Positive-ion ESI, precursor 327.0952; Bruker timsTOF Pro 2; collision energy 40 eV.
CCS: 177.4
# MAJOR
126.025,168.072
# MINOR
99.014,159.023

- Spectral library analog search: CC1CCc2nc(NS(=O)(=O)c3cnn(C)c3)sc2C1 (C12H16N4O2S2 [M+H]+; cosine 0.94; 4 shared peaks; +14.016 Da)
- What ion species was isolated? [M+H]+
- Determine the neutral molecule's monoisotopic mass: 326.0871
- Possible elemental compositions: C13H15F5N2S (+1.0 ppm), C13H18N4O2S2 (+2.5 ppm), C18H15FN2OS (-3.0 ppm), C12H20ClF5S (-4.7 ppm), C8H16F2N8S2 (-8.6 ppm); 82 CHNOPSFCl formulas within 10 ppm
- Give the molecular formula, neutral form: C13H18N4O2S2
- Identify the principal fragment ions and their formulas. 168.072 C8H12N2S+; 126.025 C5H6N2S+
- Groups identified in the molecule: sulfonamide; pyrazole; thiazole
- Can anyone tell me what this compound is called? 1-ethyl-N-(6-methyl-4,5,6,7-tetrahydro-1,3-benzothiazol-2-yl)-1H-pyrazole-4-sulfonamide
- Any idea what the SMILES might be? S(=O)(=O)(Nc1nc2c(s1)CC(C)CC2)c1cnn(CC)c1
